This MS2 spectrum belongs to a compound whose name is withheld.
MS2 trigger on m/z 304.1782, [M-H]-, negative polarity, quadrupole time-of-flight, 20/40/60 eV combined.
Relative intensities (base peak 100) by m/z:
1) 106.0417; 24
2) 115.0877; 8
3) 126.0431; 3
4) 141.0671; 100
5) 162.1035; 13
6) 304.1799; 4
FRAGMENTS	162.1035 C9H12N3-; 141.0671 C6H9N2O2-; 115.0877 C5H11N2O-; 106.0417 C5H4N3-
FORMULA	C15H23N5O2
RDBE	7
GROUPS	amide, nitrile, urea
SMILES	CCNC(=O)C(C)NC(=O)Nc1cc(C#N)cn1C(C)(C)C
